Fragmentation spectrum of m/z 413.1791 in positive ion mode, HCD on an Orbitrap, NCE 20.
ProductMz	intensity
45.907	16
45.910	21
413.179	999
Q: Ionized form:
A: [M+H]+
Q: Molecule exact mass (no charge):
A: 412.1715
Q: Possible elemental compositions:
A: C17H28N6O2S2 (+0.7 ppm), C14H24ClF3N8O (+1.1 ppm), C13H24F3N8O2P (+1.5 ppm); 71 CHNOPSFCl formulas within 5 ppm
Q: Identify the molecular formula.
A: C17H28N6O2S2
